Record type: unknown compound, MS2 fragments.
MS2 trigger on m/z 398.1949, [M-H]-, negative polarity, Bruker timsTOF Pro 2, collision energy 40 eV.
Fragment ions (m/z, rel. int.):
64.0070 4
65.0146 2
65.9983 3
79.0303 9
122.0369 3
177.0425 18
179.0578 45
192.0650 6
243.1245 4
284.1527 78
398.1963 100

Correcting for [M-H]-, the parent compound comes out at 398.1949 + 1.0073 = 399.2022 Da.
Taking C19H25N7O3 from the 69 candidates at 10 ppm (+0.7 ppm error, RDBE 11).
So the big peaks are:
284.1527 C15H18N5O-, loss of C4H6N2O2
179.0578 C7H7N4O2-, loss of C12H17N3O
177.0425 C7H5N4O2-, loss of C12H19N3O
Observed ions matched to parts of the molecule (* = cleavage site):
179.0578 *Nc1c(C#N)c(=O)n(C)c(=O)n1C
177.0425 *Nc1c(C#N)c(=O)n(C)c(=O)n1C
Formula C19H25N7O3 - structure Cc1nn(C)c(C)c1C1C(CNc2c(C#N)c(=O)n(C)c(=O)n2C)CC(=O)N1C.
